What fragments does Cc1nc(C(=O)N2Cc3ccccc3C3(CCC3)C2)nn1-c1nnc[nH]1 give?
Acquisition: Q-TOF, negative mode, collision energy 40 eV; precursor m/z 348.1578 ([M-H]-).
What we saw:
107.037 8 [C4H3N4-] / 108.032 6 / 148.050 4 / 320.127 100 [C16H14N7O-] / 348.159 3 [C18H18N7O-]
CCS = 188.3
